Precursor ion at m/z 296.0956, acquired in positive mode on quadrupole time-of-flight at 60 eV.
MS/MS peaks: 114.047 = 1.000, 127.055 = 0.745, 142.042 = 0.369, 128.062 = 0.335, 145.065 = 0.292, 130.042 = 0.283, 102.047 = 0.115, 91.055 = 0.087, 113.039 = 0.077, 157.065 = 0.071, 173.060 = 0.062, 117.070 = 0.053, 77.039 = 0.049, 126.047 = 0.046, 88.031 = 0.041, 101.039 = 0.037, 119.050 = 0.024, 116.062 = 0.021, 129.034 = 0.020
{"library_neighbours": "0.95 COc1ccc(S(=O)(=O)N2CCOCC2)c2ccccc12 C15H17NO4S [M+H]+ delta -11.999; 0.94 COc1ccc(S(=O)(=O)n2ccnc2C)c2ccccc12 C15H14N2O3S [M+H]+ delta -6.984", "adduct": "[M+H]+", "neutral_mass": "295.0878", "candidate_formulas": "C14H17NO4S (+1.7 ppm), C9H15ClF5N3 (+2.9 ppm), C7H12ClF2N9 (+3.7 ppm); 38 CHNOPSFCl formulas within 10 ppm", "formula": "C14H17NO4S", "smiles": "COc1ccc(S(=O)(=O)NCC(C)O)c2ccccc12"}
